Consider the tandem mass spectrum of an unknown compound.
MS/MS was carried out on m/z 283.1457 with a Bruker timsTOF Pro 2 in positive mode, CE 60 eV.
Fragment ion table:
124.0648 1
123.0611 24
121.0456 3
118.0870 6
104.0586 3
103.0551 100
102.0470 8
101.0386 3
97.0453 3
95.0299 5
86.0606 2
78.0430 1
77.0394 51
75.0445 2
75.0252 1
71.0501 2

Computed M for [M+H]+: 283.1457 - 1.0073 = 282.1384
Mass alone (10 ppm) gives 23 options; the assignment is C14H19FN2O3, error +1.6 ppm, RDBE 6.
Proposed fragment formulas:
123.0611 C8H8F+, loss of C6H12N2O3
118.0870 C5H12NO2+, loss of C9H8FNO
101.0386 C8H5+, loss of C6H15FN2O3
97.0453 C6H6F+, loss of C8H14N2O3
95.0299 C6H4F+, loss of C8H16N2O3
We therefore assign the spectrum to COC1COCC1NC(=O)NC(C)c1ccc(F)cc1, a compound of formula C14H19FN2O3.
